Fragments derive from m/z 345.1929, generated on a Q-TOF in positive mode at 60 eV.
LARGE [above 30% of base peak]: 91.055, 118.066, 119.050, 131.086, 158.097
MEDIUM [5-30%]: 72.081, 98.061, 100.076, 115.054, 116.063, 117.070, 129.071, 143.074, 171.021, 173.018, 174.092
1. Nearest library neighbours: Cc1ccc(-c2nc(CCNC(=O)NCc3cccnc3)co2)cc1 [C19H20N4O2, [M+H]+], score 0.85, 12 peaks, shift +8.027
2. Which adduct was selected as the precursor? [M+H]+
3. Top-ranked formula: C18H24N4O3
4. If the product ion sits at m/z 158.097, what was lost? C7H13N3O3
5. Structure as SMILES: C(Cc1coc(-c2ccc(C)cc2)n1)NC(=O)NCC(C)(C)C(N)=O
6. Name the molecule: 2,2-dimethyl-3-[({2-[2-(4-methylphenyl)-1,3-oxazol-4-yl]ethyl}carbamoyl)amino]propanamide
